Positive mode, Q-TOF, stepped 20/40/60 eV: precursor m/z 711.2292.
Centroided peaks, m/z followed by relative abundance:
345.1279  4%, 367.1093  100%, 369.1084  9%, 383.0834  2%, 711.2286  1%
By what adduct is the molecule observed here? [2M+Na]+. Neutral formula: C18H20N2O3S.
